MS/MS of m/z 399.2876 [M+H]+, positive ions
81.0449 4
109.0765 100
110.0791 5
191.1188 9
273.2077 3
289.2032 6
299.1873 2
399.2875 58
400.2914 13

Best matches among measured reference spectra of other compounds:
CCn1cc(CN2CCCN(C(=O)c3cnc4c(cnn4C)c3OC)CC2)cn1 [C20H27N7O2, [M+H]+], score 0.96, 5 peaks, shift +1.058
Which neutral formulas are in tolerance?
C22H34N6O (+2.3 ppm), C26H38O3 (-4.4 ppm), C15H39N6O4P (+8.2 ppm); 29 CHNOPSFCl formulas within 10 ppm
Which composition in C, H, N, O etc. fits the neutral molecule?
C22H34N6O
Peak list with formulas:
289.2032 C16H25N4O+; 191.1188 C11H15N2O+; 109.0765 C6H9N2+
Which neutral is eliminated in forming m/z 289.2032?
C6H10N2
Molecular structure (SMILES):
CCn1cc(CN2CCCN(C(=O)c3cnn(CC(C)C)c3C3CC3)CC2)cn1
Instrument:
Bruker timsTOF Pro 2
Which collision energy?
20 eV
CCS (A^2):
202.1
